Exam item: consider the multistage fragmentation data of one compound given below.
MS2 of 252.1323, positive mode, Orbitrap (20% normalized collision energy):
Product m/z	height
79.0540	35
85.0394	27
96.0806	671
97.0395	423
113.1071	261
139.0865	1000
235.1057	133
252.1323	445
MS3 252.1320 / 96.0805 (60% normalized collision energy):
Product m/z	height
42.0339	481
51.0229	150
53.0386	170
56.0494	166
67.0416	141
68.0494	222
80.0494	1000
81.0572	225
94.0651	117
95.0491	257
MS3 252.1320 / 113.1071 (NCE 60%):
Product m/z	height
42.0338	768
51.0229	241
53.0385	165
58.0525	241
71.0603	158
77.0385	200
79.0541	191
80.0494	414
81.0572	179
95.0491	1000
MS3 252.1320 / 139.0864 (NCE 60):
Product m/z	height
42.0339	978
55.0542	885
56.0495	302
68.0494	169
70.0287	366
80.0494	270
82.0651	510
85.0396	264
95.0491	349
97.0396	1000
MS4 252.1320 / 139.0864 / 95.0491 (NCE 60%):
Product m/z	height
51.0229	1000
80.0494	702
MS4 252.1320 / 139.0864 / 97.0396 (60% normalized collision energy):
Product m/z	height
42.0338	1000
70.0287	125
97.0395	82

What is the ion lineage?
C10H17F3N3O+, minus C4H7F3N2O gives C6H10N+
C10H17F3N3O+, minus C4H4F3NO gives C6H13N2+
C10H17F3N3O+, minus C3H6F3N gives C7H11N2O+, minus CH4N2 gives C6H7O+
C10H17F3N3O+, minus C3H6F3N gives C7H11N2O+, minus C3H6 gives C4H5N2O+
Adduct	[M+H]+
Formula	C10H16F3N3O
Name	rac-(1R,5S)-1-amino-N-(3,3,3-trifluoropropyl)-3-azabicyclo[3.2.0]heptane-3-carboxamide
Smiles	NC12CCC1CN(C(=O)NCCC(F)(F)F)C2
